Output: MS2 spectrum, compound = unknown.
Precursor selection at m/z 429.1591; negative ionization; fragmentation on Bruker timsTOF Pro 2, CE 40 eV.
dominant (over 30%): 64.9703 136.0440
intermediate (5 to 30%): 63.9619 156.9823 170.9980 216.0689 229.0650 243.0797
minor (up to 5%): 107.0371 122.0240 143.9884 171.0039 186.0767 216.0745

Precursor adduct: [M-H]-
Neutral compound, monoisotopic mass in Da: 430.1675
Give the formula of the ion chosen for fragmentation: C21H25N4O4S-
Q: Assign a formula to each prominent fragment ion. 243.0797 C10H15N2O3S-, 229.0650 C9H13N2O3S-, 136.0440 C4H10NO2S-, 64.9703 HO2S-, 63.9619 O2S-
Any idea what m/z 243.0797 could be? C10H15N2O3S-
Which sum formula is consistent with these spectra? C21H26N4O4S
How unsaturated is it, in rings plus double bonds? 11
Groups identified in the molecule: amide; sulfonamide; benzene ring; pyridine; indole
Proposed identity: 2-[5-(diethylsulfamoyl)-2-oxo-1,2-dihydropyridin-1-yl]-N-[2-(1H-indol-3-yl)ethyl]acetamide
Q: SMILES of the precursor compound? CCN(CC)S(=O)(=O)c1ccc(=O)n(CC(=O)NCCc2c[nH]c3ccccc23)c1
